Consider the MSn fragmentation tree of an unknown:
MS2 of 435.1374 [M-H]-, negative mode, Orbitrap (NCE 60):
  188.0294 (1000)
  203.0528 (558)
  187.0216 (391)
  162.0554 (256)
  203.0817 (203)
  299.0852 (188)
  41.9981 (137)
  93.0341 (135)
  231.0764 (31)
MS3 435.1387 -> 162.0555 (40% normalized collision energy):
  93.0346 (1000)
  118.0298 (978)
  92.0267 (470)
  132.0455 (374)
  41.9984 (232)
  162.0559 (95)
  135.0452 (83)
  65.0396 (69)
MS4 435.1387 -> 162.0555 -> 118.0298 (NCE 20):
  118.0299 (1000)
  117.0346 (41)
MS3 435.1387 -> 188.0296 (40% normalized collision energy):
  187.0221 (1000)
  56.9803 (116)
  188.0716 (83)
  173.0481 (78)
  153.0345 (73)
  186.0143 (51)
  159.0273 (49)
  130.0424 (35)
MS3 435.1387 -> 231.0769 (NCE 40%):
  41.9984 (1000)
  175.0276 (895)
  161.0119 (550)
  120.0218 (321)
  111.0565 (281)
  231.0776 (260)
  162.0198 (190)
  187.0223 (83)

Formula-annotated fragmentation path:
C24H23N2O4S- -(C15H15NO2S)-> C9H8NO2- -(C2H4O)-> C7H4NO-
C24H23N2O4S- -(C13H15N2O3)-> C11H8OS-
C24H23N2O4S- -(C12H12OS)-> C12H11N2O3-
1. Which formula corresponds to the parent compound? C24H24N2O4S
2. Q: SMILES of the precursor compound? c1(O)cccc(C(=O)N2CCN(C(=O)c3cc(-c4ccc(OC)cc4)c(C)s3)CC2)c1
